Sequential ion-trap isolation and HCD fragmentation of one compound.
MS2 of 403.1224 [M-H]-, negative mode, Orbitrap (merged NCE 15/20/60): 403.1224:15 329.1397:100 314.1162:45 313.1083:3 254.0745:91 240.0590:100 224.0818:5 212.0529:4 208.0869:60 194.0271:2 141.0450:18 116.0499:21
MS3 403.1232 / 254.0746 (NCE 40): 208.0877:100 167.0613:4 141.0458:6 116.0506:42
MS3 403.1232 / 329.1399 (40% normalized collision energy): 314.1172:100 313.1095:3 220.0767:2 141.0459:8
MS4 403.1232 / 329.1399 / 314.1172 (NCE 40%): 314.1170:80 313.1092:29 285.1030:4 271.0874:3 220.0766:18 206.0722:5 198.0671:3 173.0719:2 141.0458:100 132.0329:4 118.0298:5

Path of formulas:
C22H19N4O2S-, minus C8H7NO2 gives C14H12N3S-
- Formula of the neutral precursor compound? C22H20N4O2S
- Assigned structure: COc1ccc(NC(=O)CSc2cc(C)nc3c(-c4ccccc4)cnn23)cc1
